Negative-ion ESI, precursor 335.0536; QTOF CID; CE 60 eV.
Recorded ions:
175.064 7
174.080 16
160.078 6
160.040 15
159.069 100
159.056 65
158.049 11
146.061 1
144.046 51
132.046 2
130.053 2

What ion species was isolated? [M-H]-. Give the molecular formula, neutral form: C15H16N2O3S2. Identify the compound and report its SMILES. CC1(C)C(=O)Nc2ccc(S(=O)(=O)NCc3cccs3)cc21.
